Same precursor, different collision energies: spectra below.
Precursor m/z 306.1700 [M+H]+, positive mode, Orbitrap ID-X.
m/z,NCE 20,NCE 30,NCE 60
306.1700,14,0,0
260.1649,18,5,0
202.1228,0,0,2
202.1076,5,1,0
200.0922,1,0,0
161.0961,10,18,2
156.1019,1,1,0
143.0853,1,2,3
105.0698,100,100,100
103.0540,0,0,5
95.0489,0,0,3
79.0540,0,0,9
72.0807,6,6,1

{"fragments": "260.1649 C16H22NO2+, 161.0961 C11H13O+, 105.0698 C8H9+", "formula": "C17H23NO4", "smiles": "c1cc(C)ccc1CN(CCC)C(=O)C1CCC(C(=O)O)O1"}
